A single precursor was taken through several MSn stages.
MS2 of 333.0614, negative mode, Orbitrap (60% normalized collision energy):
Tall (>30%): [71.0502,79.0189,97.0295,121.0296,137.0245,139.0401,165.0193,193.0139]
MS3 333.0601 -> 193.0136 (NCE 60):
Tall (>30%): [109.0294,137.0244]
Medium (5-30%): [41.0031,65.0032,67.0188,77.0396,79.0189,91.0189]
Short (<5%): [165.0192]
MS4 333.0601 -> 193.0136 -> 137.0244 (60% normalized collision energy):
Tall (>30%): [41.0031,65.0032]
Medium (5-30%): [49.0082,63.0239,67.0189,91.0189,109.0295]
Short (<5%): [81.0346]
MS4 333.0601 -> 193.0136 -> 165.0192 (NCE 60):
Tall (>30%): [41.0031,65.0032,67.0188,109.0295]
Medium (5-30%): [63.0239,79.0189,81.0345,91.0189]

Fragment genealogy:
C16H13O8- -(C7H8O3)-> C9H5O5- -(C2O2)-> C7H5O3-
C16H13O8- -(C7H8O3)-> C9H5O5- -(CO)-> C8H5O4-
ADDUCT: [M-H]-
FORMULA: C16H14O8
NP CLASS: Shikimates and Phenylpropanoids; Flavonoids; Dihydroflavonols
SMILES: Cc1c(O)cc2c(c1O)C(=O)C(O)C(c1cc(O)c(O)c(O)c1)O2
NAME: Cedrin
MAIN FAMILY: Pinaceae
